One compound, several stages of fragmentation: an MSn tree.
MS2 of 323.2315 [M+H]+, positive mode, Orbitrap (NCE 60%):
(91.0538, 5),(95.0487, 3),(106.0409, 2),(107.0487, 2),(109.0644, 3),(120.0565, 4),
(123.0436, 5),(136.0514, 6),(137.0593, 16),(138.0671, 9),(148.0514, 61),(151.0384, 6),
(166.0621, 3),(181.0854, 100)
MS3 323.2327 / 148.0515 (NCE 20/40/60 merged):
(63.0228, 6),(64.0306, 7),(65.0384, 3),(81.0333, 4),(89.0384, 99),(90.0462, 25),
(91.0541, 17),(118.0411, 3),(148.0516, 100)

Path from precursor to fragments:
C18H31N2O3+, minus C9H23N2O gives C9H8O2+
Formula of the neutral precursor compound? C18H30N2O3. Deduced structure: CCC(C)N1CCN(Cc2cc(OC)c(OC)c(OC)c2)CC1.
